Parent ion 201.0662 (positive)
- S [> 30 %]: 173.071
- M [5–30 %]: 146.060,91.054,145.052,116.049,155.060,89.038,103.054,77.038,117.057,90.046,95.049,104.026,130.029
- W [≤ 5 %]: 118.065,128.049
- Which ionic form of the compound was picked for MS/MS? [M+H-H2O]+
- Empirical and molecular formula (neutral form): C11H10N2O3
- Interpreted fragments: 173.071 C10H9N2O+, 155.060 C10H7N2+, 77.038 C6H5+
- Which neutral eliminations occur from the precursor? CO (carbon monoxide) to 173.071; CH2O2 (formic acid (or H2O + CO)) to 155.060
- Translate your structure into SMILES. Cc1nn(CC(=O)O)c(=O)c2ccccc12
- Instrument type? Orbitrap ID-X, MSn scans merged into one pseudo-MS2
- Energy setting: merged NCE 20/30/40/60
